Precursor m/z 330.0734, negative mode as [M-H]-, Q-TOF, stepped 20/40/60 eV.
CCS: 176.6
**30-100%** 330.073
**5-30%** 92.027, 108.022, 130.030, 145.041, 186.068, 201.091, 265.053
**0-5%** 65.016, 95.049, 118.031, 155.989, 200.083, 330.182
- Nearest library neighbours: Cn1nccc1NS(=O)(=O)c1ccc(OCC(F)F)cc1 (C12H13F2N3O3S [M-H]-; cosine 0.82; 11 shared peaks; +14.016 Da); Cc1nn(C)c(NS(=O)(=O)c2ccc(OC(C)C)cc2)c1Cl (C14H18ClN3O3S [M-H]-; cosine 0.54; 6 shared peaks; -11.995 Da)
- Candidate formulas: C13H15F2N3O3S (+1.4 ppm), C14H8F3N7 (+4.1 ppm), C10H22ClN3O3S2 (+4.7 ppm), C15H22ClNOS2 (-7.4 ppm), C10H17Cl2F2N5O (+8.6 ppm); 75 CHNOPSFCl formulas within 10 ppm
- Top-ranked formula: C13H15F2N3O3S
- Fragment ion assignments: 265.053 C11H11N3O3S-
- Annotation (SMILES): Cc1cc(NS(=O)(=O)c2ccc(OCC(F)F)cc2)n(C)n1
